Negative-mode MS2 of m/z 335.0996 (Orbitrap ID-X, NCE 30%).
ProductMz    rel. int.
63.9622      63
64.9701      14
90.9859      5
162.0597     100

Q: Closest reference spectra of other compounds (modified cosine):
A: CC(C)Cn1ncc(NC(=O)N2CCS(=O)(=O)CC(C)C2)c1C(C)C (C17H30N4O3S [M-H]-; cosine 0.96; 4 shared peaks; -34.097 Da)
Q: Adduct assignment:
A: [M-H]-
Q: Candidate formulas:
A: C12H18F2N4O3S (+0.3 ppm), C14H24O5S2 (+1.1 ppm), C15H26ClO2PS (-3.2 ppm); 41 CHNOPSFCl formulas within 5 ppm
Q: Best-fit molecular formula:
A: C12H18F2N4O3S
Q: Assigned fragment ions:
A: 162.0597 C6H12NO2S-; 90.9859 C2H3O2S-; 64.9701 HO2S-; 63.9622 O2S-
Q: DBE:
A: 5
Q: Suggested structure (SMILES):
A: CC1CCN(C(=O)Nc2cnn(CC(F)F)c2)CCS1(=O)=O
